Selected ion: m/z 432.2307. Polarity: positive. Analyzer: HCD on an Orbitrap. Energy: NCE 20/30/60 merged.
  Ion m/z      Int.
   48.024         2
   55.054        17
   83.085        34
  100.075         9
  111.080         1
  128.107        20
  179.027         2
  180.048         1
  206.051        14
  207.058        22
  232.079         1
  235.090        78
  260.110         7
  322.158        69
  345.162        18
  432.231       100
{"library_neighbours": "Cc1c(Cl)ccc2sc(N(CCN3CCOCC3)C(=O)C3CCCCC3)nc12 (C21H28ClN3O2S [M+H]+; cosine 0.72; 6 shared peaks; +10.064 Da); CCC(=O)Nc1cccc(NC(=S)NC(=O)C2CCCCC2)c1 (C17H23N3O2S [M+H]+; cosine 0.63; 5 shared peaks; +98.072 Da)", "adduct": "[M+H]+", "neutral_mass": "431.2243", "candidate_formulas": "C16H27F6N7 (+0.5 ppm), C15H29N9O6 (-1.5 ppm), C23H33N3O3S (-1.9 ppm), C23H30F5NO (-3.1 ppm), C16H33N9OS2 (-3.5 ppm); 51 CHNOPSFCl formulas within 5 ppm", "formula": "C23H33N3O3S", "fragments": "322.158 C16H24N3O2S+, 235.090 C12H15N2OS+, 207.058 C10H11N2OS+, 128.107 C7H14NO+, 83.085 C6H11+", "smiles": "O1CCN(CCCN(C(=O)C2CCCCC2)c2nc3c(OCC)cccc3s2)CC1"}
